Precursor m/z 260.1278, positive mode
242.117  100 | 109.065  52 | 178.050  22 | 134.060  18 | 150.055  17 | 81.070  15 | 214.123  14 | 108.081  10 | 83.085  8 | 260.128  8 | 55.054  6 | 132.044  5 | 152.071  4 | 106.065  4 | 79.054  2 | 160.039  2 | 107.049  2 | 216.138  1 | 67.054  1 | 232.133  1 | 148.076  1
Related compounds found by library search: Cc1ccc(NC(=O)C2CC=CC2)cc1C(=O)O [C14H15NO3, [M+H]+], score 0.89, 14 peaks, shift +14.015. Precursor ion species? [M+H]+. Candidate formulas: C15H17NO3 (-1.2 ppm), C10H18ClN5O (+2.1 ppm), C7H19ClFN5O2 (-2.3 ppm), C8H17N7OS (-3.9 ppm); 10 CHNOPSFCl formulas within 5 ppm. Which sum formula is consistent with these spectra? C15H17NO3. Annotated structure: Cc1ccc(NC(=O)C2C3CCCC32)cc1C(=O)O. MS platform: Orbitrap ID-X. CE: NCE 30%.
